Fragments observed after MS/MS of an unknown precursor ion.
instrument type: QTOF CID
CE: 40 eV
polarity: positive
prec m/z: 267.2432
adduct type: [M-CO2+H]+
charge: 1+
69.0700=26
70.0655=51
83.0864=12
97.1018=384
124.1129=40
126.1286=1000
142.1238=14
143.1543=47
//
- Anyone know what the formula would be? C17H30N2O3
- Please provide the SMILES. CC(NC(=O)C1(C(=O)O)CCCCCC1)C1CCN(C)CC1
- Identified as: 1-{[1-(1-methylpiperidin-4-yl)ethyl]carbamoyl}cycloheptane-1-carboxylic acid
